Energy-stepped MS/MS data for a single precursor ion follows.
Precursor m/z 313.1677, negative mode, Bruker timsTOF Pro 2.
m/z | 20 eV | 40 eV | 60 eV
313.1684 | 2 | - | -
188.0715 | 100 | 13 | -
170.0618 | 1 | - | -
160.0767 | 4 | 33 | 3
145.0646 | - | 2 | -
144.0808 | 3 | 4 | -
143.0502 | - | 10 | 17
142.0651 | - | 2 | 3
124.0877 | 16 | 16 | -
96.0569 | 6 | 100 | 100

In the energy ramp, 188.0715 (C11H10NO2-) starts as the base peak and 96.0569 (C4H6N3-) ends as it.
{"adduct": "[M-H]-", "fragments": "188.0715 C11H10NO2-, 160.0767 C10H10NO-, 143.0502 C10H7O-, 124.0877 C6H10N3-, 96.0569 C4H6N3-", "formula": "C17H22N4O2", "smiles": "CCn1ncc(C)c1NC(=O)NC1c2ccccc2CCC1O", "name": "rac-3-(1-ethyl-4-methyl-1H-pyrazol-5-yl)-1-[(1R,2S)-2-hydroxy-1,2,3,4-tetrahydronaphthalen-1-yl]urea"}
